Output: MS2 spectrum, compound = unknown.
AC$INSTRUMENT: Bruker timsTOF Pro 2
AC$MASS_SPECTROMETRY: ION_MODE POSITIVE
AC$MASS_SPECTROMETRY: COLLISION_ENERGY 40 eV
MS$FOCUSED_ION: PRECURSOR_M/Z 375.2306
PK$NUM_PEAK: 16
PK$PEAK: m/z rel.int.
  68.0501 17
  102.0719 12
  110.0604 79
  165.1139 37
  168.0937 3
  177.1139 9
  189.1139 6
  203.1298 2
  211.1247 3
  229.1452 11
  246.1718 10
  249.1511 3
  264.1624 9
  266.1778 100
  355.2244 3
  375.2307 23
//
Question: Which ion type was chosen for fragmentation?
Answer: [M+H]+
Question: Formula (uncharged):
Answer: C19H27FN6O
Question: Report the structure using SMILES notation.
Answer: Cc1noc(C)c1CN1CC(F)CC1CNc1cc(N2CCCC2)ncn1
